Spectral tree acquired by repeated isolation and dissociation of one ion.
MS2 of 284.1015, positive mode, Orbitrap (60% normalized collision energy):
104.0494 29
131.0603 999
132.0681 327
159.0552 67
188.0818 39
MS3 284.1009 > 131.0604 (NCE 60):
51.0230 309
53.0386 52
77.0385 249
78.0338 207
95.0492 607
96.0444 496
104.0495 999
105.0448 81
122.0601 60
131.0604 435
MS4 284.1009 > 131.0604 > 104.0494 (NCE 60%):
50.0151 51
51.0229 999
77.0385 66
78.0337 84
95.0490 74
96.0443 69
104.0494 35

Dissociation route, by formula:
C13H13F3N3O+ -(C5H6F3NO)-> C8H7N2+ -(CHN)-> C7H6N+
ADDUCT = [M+H]+
FORMULA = C13H12F3N3O
SMILES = O=C(Cc1c[nH]c2ncccc12)N1CC(C(F)(F)F)C1
